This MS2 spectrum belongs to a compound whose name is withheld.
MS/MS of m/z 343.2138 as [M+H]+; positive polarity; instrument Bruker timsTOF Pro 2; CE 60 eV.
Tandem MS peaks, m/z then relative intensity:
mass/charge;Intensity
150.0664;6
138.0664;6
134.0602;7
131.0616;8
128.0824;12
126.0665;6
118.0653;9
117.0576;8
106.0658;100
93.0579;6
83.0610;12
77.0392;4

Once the [M+H]+ adduct is accounted for, M = 343.2138 - 1.0073 = 342.2065 Da.
Mass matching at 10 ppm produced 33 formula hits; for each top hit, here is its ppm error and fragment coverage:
C16H27FN4O3 -0.6 ppm, 100%
C12H26N10S +0.8 ppm, 100%
C17H31N2O3P -2.1 ppm, 100%
C19H26N4O2 +2.8 ppm, 100%
C14H24F2N8 -7.8 ppm, 100%
Coverage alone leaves C19H26N4O2 and C12H26N10S tied. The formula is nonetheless C19H26N4O2 (+2.8 ppm, RDBE 9).
MS2 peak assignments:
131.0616 C8H7N2+, loss of C11H20N2O2
128.0824 C5H10N3O+, loss of C14H17NO
118.0653 C8H8N+, loss of C11H19N3O2
106.0658 C7H8N+, loss of C12H19N3O2
83.0610 C4H7N2+, loss of C15H20N2O2
Structural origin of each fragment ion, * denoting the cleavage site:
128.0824 *Nc1c(C)n(C)n(*)c1=O
106.0658 *CCc1ccncc1
The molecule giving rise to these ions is c1(CCC(=O)Nc2c(C)n(C)n(C3CCCCC3)c2=O)ccncc1 (C19H26N4O2).
